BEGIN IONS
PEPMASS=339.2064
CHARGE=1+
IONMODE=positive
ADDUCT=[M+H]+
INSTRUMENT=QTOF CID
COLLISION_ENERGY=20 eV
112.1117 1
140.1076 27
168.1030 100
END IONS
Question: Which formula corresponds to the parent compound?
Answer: C21H26N2O2
Question: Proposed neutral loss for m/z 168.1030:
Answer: C12H13N
Question: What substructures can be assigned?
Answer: amide; lactam; benzene ring
Question: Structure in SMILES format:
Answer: O=C(CN1CCCCCCC1=O)NCCc1ccc2ccccc2c1
